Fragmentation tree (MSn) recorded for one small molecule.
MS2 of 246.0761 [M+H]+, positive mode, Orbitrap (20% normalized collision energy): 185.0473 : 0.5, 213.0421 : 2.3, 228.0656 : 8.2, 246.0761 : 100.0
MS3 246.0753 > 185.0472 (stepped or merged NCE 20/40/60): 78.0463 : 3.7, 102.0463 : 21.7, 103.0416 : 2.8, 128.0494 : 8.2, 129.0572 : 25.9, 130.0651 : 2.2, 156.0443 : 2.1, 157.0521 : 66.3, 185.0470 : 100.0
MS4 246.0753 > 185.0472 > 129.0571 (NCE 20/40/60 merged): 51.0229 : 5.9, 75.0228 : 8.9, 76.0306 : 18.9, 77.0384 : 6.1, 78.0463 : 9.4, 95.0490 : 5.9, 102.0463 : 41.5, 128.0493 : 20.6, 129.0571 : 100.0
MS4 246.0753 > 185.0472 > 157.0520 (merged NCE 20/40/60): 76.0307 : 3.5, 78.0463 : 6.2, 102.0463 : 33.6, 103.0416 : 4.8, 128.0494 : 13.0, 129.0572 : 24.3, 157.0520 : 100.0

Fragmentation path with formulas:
C13H12NO4+ -(C2H5O2)-> C11H7NO2+ -(C2O2)-> C9H7N+
C13H12NO4+ -(C2H5O2)-> C11H7NO2+ -(CO)-> C10H7NO+
formula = C13H11NO4
smiles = COc1ccccc1-n1cc(C(=O)O)ccc1=O
name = 1-(2-methoxyphenyl)-6-oxo-1,6-dihydropyridine-3-carboxylic acid
